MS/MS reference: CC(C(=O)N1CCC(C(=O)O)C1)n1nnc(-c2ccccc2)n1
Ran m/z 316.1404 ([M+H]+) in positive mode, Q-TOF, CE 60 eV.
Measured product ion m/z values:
<moz>68.0500 69.0348 70.0657 77.0394 78.0342 79.0538 80.0509 81.0574 82.0291 86.0608 94.0660 96.0451 96.0811 98.0604 98.0970 104.0501 114.0556 116.0708 124.0760 142.0869</moz>
<i>0.05 0.04 0.13 0.06 0.03 0.03 0.02 0.02 0.03 0.06 0.07 0.08 0.68 0.41 0.05 0.16 0.03 0.10 0.17 1.00</i>
<ion>"C4H6N+" "C4H5O+" "C4H8N+" "C6H5+" "C5H4N+" "C6H7+" "C5H6N+" "C5H7N+" "C4H4NO+" "C4H8NO+" "C6H8N+" "C5H6NO+" "C6H10N+" "C5H8NO+" "C6H12N+" "C7H6N+" "C5H8NO2+" "C5H10NO2+" "C7H10NO+" "C7H12NO2+"</ion>
Collision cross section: 175.8
